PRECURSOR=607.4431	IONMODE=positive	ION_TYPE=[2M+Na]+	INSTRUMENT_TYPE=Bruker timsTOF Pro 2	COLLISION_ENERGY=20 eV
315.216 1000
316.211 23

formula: C16H28N4O
